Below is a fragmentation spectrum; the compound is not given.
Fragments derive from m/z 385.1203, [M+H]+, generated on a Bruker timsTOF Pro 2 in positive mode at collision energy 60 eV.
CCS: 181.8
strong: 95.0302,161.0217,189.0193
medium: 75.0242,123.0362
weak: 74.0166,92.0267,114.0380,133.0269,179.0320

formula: C18H19F3N2O2S
smiles: c1(C)sc(C2CCN(C(=O)c3cccc(OC(F)(F)F)c3)CC2)nc1C
